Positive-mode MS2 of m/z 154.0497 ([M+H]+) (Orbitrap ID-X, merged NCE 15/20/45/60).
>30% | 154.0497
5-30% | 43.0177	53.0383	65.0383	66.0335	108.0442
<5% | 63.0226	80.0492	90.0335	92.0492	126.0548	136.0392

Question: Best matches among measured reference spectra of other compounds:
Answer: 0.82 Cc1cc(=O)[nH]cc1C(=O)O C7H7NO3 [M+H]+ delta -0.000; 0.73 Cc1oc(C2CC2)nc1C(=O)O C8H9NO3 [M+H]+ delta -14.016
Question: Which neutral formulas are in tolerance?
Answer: C5H9F2NS (+0.3 ppm), C7H7NO3 (-1.1 ppm)
Question: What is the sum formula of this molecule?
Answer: C7H7NO3
Question: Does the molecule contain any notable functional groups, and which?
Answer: carboxylic acid, pyridine
Question: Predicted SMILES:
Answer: Cc1cc(C(=O)O)cc(=O)[nH]1
